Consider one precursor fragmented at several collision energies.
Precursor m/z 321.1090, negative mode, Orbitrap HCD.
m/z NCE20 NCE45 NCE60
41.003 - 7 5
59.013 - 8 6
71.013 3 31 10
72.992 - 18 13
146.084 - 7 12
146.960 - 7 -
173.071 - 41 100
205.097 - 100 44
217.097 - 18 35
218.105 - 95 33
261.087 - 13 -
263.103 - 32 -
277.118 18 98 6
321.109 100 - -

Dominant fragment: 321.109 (C15H17N2O6-) at low energy, 173.071 (C10H9N2O-) at high energy.
What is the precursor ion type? [M-H]-. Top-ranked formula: C15H18N2O6. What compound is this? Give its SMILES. c12ccc(NC(=O)COCC(=O)O)cc1CCCN2C(=O)OC.
